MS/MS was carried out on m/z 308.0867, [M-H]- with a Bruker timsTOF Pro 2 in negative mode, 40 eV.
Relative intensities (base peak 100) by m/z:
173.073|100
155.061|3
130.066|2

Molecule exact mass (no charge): 309.0936
Molecular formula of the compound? C17H15N3OS
Detected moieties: amide, benzene ring
Structure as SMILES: Cc1ccc(C)c(C(=O)Nc2nc(-c3ccccc3)ns2)c1
